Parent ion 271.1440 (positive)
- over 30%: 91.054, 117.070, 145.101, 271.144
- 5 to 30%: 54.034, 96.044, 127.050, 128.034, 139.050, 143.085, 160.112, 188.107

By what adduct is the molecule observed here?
[M+H]+
Which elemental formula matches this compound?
C16H18N2O2
Proposed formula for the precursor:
C16H19N2O2+
Assign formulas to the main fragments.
188.107 C12H14NO+, 145.101 C11H13+, 143.085 C11H11+, 139.050 C6H7N2O2+, 127.050 C5H7N2O2+, 117.070 C9H9+, 96.044 C5H6NO+, 91.054 C7H7+
Compound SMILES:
c1cccc(CC2CCN(C(=O)c3cc(C)on3)C2)c1
Instrument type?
Orbitrap ID-X
Which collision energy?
NCE 30%
